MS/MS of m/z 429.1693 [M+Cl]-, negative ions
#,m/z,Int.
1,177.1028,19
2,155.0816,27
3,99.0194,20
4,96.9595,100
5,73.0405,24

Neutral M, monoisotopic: 394.2005
What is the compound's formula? C22H26N4O3
Key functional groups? amide, benzene ring, pyridine, piperidine
Please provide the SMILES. O=C(CNC(=O)C1CCCN(C(=O)c2ccncc2)C1)NCCc1ccccc1
Instrument: Orbitrap ID-X
CE: NCE 60
